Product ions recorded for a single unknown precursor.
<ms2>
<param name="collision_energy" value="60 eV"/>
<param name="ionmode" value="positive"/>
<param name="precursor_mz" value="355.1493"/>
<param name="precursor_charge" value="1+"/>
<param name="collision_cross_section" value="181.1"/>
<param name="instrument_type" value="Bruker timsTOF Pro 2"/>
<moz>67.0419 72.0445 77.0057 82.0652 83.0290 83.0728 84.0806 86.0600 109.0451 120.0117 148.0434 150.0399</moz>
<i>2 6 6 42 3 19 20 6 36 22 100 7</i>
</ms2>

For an [M+H]+ ion, the uncharged species has mass 355.1493 - 1.0073 = 354.1420 Da.
formula_candidates=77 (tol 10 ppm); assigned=C17H23FN2O3S; error=+1.9 ppm; rdbe=7
Formulas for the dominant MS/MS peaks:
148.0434 C5H10NO2S+, loss of C12H14FNO
120.0117 C3H6NO2S+, loss of C14H18FNO
109.0451 C7H6F+, loss of C10H18N2O3S; fluorobenzyl
86.0600 C4H8NO+, loss of C13H16FNO2S
84.0806 C5H10N+, loss of C12H14FNO3S
83.0728 C5H9N+, loss of C12H15FNO3S
82.0652 C5H8N+, loss of C12H16FNO3S
77.0057 C2H5OS+, loss of C15H19FN2O2
Explained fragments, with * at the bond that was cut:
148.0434 *C1CS(=O)(=O)CCN1C
120.0117 *N(C)CCS(*)(=O)=O
109.0451 *Cc1ccccc1F
86.0600 *C(=O)N(*)C1CC1
Structure: Fc1ccccc1CN(C(=O)CC1CS(=O)(=O)CCN1C)C1CC1 (C17H23FN2O3S).
